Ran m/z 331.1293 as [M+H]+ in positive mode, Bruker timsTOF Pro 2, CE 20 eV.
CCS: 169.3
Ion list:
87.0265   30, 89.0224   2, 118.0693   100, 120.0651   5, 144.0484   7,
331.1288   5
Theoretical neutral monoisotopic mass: 330.1214. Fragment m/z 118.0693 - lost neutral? C10H9F2NO2. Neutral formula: C15H20F2N2O2S. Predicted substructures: urea, thioether, benzene ring. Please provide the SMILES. CN(C(=O)NCCc1ccccc1OC(F)F)C1CCSC1. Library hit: 1-{2-[2-(difluoromethoxy)phenyl]ethyl}-3-methyl-3-(thiolan-3-yl)urea.
